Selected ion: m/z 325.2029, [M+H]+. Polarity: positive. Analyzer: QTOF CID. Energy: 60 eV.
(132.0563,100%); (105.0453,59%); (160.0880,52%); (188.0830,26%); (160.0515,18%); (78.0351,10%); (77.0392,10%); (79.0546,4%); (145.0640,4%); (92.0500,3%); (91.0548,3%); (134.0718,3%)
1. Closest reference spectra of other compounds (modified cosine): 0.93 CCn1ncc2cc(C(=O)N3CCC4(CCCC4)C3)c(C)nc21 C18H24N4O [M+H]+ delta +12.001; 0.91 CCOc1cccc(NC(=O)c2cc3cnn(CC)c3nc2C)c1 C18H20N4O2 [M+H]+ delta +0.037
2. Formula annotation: C19H24N4O
3. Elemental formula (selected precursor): C19H25N4O+
4. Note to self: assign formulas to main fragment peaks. 188.0830 C10H10N3O+; 160.0880 C9H10N3+; 160.0515 C8H6N3O+; 132.0563 C7H6N3+; 78.0351 C5H4N+
5. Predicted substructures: amide; pyridine; pyrazole
6. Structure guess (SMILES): CCn1ncc2cc(C(=O)N3CC4(CCC4)C3C3CC3)c(C)nc21
